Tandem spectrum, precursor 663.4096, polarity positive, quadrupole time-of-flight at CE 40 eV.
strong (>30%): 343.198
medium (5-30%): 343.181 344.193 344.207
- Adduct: [2M+Na]+
- State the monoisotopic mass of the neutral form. 320.2100
- Based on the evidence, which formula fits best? C18H28N2O3
